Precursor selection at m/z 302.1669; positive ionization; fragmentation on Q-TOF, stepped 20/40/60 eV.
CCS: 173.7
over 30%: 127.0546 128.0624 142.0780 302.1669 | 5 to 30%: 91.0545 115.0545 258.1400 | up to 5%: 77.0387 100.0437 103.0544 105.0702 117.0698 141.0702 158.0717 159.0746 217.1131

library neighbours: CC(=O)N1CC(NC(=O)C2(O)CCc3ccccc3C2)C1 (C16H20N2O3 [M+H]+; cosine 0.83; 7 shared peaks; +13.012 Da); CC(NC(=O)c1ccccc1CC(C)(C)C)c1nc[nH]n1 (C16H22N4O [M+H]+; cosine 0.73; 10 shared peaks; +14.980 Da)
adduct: [M+H]+
neutral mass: 301.1590
formula: C17H20FN3O
fragments: 142.0780 C6H9FN3+, 128.0624 C5H7FN3+, 127.0546 C10H7+
smiles: CCc1ncnc(NCC2(c3ccccc3)CC(O)C2)c1F
